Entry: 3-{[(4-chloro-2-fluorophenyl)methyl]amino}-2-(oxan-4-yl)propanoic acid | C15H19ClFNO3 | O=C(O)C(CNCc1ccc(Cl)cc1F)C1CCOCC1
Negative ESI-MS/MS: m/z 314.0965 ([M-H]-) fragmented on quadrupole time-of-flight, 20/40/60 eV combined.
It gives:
mz: 108.9857, int: 0.33
mz: 128.9914, int: 0.98 C6H3ClF-
mz: 143.0696, int: 0.08 C7H11O3-
mz: 314.0964, int: 1.00 C15H18ClFNO3-
